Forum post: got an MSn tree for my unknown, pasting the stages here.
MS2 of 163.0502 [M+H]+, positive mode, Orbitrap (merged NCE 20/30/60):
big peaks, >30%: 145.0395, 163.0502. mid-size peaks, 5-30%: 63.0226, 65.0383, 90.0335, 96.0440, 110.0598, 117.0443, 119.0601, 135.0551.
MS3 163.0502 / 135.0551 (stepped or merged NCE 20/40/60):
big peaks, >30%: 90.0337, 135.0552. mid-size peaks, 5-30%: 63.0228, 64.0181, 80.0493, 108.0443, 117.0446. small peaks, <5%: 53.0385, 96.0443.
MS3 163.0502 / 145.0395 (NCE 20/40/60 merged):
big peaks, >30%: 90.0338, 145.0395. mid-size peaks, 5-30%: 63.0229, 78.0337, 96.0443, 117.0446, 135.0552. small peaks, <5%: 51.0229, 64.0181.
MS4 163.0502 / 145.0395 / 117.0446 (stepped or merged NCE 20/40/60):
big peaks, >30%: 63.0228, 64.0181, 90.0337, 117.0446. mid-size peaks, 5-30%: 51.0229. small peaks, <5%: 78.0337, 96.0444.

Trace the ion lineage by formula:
C8H7N2O2+, minus CO gives C7H7N2O+
C8H7N2O2+, minus H2O gives C8H5N2O+, minus CO gives C7H5N2+
- Formula: C8H6N2O2
- Please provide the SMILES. O=C(O)c1cnn2ccccc12
